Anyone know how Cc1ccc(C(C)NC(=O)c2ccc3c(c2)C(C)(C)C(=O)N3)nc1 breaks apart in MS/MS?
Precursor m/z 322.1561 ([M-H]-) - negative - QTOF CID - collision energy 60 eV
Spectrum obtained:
159.0693[100] = C10H9NO-|144.0455[48] = C9H6NO-|143.0377[21] = C9H5NO-|145.0530[11] = C9H7NO-
306.1252[8] = C18H16N3O2-|187.0511[4] = C10H7N2O2-|170.0481[3] = C10H6N2O-|158.0611[3] = C10H8NO-
Collision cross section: 193.4
